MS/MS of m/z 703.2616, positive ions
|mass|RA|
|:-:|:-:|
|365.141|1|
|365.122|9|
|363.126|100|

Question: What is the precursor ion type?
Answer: [2M+Na]+
Question: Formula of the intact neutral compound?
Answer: C18H20N4OS
Question: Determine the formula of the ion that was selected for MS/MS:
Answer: C36H40N8NaO2S2+
Question: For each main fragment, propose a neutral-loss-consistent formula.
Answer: 363.126 C18H20N4NaOS+
Question: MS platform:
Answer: Bruker timsTOF Pro 2
Question: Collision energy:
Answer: 20 eV
Question: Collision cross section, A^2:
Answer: 252.4
